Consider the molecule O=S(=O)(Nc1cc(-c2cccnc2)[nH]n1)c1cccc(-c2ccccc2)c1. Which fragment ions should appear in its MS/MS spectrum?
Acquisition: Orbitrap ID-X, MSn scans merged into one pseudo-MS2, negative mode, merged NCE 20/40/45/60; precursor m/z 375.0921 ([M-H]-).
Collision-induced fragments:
# mass;int;Ion
217.0327;100;C12H9O2S-
375.0919;41;C20H15N4O2S-
169.0658;35;
63.9623;13;O2S-
141.0710;6;
153.0710;4;C12H9-
101.0397;2;
